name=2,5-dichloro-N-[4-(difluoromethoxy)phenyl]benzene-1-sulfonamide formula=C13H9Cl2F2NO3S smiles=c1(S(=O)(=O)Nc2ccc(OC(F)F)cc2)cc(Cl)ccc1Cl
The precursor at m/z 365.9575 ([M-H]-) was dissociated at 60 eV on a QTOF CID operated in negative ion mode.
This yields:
strong (over 30%): 198.0117, 183.9721, 158.0414, 138.0362 [C7H5FNO-], 137.0278 [C7H4FNO-], 136.0194, 118.0302 [C7H4NO-], 107.0377 [C6H5NO-]. medium (5 to 30%): 233.9859, 215.0142, 162.0348, 157.0333, 156.0252, 144.9618 [C6H3Cl2-], 116.0147 [C7H2NO-], 90.0352 [C6H4N-].
